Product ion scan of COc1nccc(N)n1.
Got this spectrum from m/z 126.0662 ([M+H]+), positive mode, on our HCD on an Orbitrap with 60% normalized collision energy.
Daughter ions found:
[67.029: 1.00 | 109.040: 0.89 | 42.034: 0.76 | 94.040: 0.50 | 95.024: 0.49 | 52.018: 0.36 | 66.034: 0.31 | 58.029: 0.28 | 69.045: 0.27 | 54.034: 0.27 | 82.029: 0.22 | 56.049: 0.19]
